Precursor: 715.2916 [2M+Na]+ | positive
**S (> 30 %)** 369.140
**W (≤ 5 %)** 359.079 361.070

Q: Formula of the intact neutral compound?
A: C16H21F3N2O3
Q: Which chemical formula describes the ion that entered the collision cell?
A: C32H42F6N4NaO6+
Q: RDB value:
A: 6
Q: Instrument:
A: Bruker timsTOF Pro 2
Q: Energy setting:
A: 20 eV
Q: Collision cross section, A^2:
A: 249.8
